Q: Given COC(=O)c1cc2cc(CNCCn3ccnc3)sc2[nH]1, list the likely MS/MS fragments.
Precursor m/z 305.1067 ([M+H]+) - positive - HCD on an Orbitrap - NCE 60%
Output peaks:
ABUNDANT (above 30% of base peak) | 180.011
LESS ABUNDANT (5-30%) | 69.045,134.006
LOW ABUNDANCE (below 5%) | 162.012,194.027
